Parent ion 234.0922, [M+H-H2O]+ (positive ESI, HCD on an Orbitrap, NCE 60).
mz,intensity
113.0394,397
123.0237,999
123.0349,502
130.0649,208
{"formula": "C13H14FNO3", "fragments": "130.0649 C9H8N+; 123.0237 C7H4FO+", "smiles": "c1(F)ccc(C(=O)N2CCCC(C(=O)O)C2)cc1"}
